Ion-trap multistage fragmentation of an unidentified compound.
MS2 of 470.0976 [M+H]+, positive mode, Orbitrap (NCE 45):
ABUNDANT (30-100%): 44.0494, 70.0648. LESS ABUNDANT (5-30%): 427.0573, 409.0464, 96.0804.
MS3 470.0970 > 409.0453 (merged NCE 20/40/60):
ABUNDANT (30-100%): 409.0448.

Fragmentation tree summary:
C22H20ClF3NO5+ -(C2H7NO)-> C20H13ClF3O4+
Predicted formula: C22H19ClF3NO5
Structural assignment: CN1CCC(c2c(O)cc(O)c3c(=O)cc(-c4ccc(C(F)(F)F)cc4Cl)oc23)C1CO
Identify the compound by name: Voruciclib
